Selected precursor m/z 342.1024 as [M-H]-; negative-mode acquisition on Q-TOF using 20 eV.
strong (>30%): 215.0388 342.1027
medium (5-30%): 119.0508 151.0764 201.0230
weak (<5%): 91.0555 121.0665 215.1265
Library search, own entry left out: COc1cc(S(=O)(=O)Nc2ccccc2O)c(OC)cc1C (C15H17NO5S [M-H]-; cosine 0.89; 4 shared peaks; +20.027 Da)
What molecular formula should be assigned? C15H21NO6S
Write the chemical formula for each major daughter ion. 215.0388 C9H11O4S-, 201.0230 C8H9O4S-, 151.0764 C9H11O2-, 119.0508 C8H7O-
Structure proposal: COCc1ccc(OC)c(S(=O)(=O)N2CCCCC2C(=O)O)c1
